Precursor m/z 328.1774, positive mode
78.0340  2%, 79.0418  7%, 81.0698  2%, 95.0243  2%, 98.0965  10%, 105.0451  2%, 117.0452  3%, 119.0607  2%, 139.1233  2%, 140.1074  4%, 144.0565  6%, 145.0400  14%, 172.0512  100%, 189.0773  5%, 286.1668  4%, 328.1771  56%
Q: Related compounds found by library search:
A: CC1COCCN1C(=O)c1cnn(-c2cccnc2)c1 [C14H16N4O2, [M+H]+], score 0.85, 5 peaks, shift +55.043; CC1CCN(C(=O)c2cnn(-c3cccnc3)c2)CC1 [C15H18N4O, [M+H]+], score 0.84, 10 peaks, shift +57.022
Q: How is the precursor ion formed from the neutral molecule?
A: [M+H]+
Q: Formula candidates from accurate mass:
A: C17H21N5O2 (+1.8 ppm), C15H26N3O3P (-3.2 ppm), C12H22ClN9 (+4.4 ppm), C16H25NO6 (+5.9 ppm); 30 CHNOPSFCl formulas within 10 ppm
Q: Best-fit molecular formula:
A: C17H21N5O2
Q: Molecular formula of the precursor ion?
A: C17H22N5O2+
Q: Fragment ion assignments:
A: 172.0512 C9H6N3O+; 145.0400 C8H5N2O+; 144.0565 C8H6N3+; 98.0965 C6H12N+; 79.0418 C5H5N+
Q: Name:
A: N-(1-acetyl-2-methylpiperidin-4-yl)-1-(pyridin-4-yl)-1H-pyrazole-4-carboxamide
Q: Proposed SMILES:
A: CC(=O)N1CCC(NC(=O)c2cnn(-c3ccncc3)c2)CC1C
Q: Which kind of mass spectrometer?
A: Bruker timsTOF Pro 2
Q: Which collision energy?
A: 20/40/60 eV combined
Q: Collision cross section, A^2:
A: 182.1
